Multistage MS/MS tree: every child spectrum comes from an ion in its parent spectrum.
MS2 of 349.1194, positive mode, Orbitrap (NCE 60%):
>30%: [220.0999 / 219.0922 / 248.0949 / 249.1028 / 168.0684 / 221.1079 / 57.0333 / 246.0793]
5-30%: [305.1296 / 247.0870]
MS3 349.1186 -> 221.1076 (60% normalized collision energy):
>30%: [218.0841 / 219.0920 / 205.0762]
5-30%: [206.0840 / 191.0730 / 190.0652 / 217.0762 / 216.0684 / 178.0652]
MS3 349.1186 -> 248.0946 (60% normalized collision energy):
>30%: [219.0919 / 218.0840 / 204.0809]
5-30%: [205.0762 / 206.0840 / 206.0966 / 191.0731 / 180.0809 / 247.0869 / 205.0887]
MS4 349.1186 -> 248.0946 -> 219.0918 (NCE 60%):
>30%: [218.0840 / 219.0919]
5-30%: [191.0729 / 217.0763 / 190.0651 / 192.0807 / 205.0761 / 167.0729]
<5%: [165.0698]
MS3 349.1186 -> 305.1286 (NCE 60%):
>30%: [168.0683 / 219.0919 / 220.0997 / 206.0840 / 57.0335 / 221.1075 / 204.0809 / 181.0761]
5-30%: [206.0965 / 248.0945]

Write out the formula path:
C20H17N2O4+ -(C5H4O4)-> C15H13N2+
C20H17N2O4+ -(C4H5O3)-> C16H12N2O+ -(CHO)-> C15H11N2+
C20H17N2O4+ -(CO2)-> C19H17N2O2+
Precursor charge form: [M+H]+. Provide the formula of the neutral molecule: C20H16N2O4. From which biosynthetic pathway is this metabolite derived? Alkaloids; Tryptophan alkaloids; Pyrroloquinoline alkaloids. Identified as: camptothecin. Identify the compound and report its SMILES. CCC1(O)C(=O)OCc2c1cc1n(c2=O)Cc2cc3ccccc3nc2-1. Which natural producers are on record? Camptotheca acuminata, Nothapodytes nimmoniana, Ophiorrhiza pumila, Ophiorrhiza liukiuensis and 7 more.
